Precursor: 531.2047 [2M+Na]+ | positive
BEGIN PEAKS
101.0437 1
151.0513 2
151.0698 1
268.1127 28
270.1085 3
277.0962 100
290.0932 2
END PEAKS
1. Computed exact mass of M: 254.1067
2. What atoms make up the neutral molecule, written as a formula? C12H15FN2O3
3. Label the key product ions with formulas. 277.0962 C12H15FN2NaO3+
4. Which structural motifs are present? amide; alcohol; methoxy; pyridine; pyrrolidine; aryl fluoride
5. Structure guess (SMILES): COC1CC(CO)N(C(=O)c2ccncc2F)C1
6. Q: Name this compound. [(2S,4S)-1-(3-fluoropyridine-4-carbonyl)-4-methoxypyrrolidin-2-yl]methanol
7. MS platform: Bruker timsTOF Pro 2
8. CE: 20/40/60 eV combined
9. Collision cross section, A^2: 222.9
